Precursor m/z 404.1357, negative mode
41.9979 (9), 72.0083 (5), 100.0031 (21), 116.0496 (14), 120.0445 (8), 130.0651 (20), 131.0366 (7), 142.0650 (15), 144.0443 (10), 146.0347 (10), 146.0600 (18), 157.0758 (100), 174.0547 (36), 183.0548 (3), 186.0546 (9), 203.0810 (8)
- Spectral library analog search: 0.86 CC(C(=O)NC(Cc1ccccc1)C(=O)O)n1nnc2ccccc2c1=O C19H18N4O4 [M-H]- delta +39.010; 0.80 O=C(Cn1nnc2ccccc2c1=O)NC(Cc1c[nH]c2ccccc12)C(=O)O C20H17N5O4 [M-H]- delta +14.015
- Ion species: [M-H]-
- Neutral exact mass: 405.1437
- Give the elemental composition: C21H19N5O4
- Main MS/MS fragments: 157.0758 C10H9N2-; 130.0651 C9H8N-; 100.0031 C3H2NO3-
- Degree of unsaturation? 15
- Structure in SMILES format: CC(C(=O)NC(Cc1c[nH]c2ccccc12)C(=O)O)n1nnc2ccccc2c1=O
- Instrument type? Orbitrap ID-X
- Collision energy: 30% (normalized)
